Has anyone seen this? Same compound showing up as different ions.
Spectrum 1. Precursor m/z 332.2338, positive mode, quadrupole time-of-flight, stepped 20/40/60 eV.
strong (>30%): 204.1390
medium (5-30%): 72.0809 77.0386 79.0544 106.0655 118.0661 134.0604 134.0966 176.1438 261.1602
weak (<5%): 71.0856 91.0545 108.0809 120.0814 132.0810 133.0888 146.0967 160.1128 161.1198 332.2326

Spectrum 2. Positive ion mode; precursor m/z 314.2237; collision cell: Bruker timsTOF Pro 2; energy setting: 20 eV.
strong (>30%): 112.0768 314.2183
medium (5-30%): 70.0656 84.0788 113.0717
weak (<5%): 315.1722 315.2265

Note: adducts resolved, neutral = 331.2265 from 332.2338 as [M+H]+, 331.2270 from 314.2237 as [M+H-H2O]+.
Top-ranked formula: C19H29N3O2. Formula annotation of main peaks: from the [M+H-H2O]+ precursor, 113.0717 C5H9N2O+, 112.0768 C6H10NO+, 70.0656 C4H8N+. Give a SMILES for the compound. Cc1c(NC(C)C(C)C)cccc1C(=O)NCC(=O)N1CCCC1.
